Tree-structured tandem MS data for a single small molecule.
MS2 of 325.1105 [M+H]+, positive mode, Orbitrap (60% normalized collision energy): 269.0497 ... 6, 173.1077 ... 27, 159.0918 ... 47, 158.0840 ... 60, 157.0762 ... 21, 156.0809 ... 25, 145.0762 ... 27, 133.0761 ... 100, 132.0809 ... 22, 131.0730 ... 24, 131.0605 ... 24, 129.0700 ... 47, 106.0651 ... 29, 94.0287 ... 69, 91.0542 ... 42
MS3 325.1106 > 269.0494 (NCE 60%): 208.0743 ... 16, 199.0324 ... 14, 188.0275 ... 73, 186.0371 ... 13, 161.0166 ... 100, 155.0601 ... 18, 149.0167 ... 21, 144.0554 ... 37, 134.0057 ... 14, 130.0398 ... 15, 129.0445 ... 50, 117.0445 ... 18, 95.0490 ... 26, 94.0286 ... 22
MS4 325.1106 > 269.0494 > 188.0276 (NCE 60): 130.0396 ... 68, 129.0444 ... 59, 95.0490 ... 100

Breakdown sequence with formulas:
C17H17N4OS+ -(C4H8)-> C13H9N4OS+
Best-fit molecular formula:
C17H16N4OS
What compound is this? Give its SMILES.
CC(C)(C)c1ccc(-c2nn3c(-c4ccco4)nnc3s2)cc1
